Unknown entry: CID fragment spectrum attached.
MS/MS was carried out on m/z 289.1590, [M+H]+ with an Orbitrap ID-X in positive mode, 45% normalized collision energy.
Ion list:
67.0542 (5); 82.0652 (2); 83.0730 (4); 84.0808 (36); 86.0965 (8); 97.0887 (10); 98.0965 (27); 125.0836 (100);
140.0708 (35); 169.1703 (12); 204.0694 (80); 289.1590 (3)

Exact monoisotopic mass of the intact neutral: 288.1508. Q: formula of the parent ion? C13H25N2O3S+. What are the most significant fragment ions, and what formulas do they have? 204.0694 C8H14NO3S+; 125.0836 C7H11NO+; 84.0808 C5H10N+. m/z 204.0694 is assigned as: C8H14NO3S+. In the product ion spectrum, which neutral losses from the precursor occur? C5H11N (piperidine) to 204.0694. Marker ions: 84.0808 = tetrahydropyridinium (piperidine type). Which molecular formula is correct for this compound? C13H24N2O3S. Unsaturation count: 3. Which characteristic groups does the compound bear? amide; tertiary amine; piperidine; pyrrolidine. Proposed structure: CS(=O)(=O)CC(=O)N1CCCC1CN1CCCCC1.
